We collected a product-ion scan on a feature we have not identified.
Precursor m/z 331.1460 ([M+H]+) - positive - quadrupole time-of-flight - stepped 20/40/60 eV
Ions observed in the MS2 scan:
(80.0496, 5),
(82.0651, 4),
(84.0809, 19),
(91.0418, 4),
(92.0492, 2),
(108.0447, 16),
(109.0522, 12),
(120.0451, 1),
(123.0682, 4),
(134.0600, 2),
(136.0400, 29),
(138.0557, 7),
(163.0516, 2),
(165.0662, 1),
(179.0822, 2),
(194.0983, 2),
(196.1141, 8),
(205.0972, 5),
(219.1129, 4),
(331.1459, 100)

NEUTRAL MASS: 330.1380
PRECURSOR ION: C18H20FN2O3+
FRAGMENTS: 109.0522 C6H7NO+, 108.0447 C6H6NO+, 84.0809 C5H10N+
DIAGNOSTIC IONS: 84.0809 = tetrahydropyridinium (piperidine type)
FORMULA: C18H19FN2O3
RDBE: 10
GROUPS: amide; benzene ring; pyridine; piperidine; aryl fluoride
SMILES: Cc1cc(=O)[nH]cc1C(=O)N1CCC(Oc2ccccc2F)CC1
